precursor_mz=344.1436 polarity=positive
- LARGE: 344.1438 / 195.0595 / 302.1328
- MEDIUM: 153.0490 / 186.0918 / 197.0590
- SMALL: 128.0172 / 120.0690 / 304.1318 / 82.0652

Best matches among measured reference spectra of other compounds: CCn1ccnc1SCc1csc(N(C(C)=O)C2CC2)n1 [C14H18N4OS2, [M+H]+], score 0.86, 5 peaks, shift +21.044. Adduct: [M+H]+. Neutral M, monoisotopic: 343.1354. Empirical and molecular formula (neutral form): C18H21N3O2S. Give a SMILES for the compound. N1(Cc2csc(N(C(C)=O)C3CC3)n2)c2ccccc2OCC1C. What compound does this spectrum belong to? N-cyclopropyl-N-{4-[(3-methyl-3,4-dihydro-2H-1,4-benzoxazin-4-yl)methyl]-1,3-thiazol-2-yl}acetamide. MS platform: Bruker timsTOF Pro 2. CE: 20 eV. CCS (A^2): 176.1.
